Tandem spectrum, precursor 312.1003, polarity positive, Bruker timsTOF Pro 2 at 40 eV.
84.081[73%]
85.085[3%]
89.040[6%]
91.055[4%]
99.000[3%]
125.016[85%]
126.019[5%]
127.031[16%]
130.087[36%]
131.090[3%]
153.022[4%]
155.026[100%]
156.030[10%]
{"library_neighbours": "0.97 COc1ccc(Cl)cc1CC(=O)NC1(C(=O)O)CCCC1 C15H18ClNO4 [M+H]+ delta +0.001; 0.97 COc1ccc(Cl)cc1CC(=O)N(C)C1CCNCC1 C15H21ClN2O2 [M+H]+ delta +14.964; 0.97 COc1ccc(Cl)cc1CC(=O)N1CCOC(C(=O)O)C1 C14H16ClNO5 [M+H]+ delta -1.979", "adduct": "[M+H]+", "formula": "C15H18ClNO4", "smiles": "COc1ccc(Cl)cc1CC(=O)N1CCCCC1C(=O)O"}
